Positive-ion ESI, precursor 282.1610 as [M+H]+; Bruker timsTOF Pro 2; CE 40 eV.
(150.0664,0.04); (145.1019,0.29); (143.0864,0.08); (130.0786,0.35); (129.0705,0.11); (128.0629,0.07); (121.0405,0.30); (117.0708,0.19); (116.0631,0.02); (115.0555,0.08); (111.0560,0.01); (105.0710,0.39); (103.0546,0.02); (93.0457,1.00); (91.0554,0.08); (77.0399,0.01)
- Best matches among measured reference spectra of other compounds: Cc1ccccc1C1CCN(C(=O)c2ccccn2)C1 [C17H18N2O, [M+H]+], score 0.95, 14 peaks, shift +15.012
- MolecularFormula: C17H19N3O
- Neutral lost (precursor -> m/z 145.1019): C6H7N3O
- Any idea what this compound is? 2-methyl-5-[3-(2-methylphenyl)pyrrolidine-1-carbonyl]pyrazine
- Deduced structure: Cc1cnc(C(=O)N2CCC(c3ccccc3C)C2)cn1
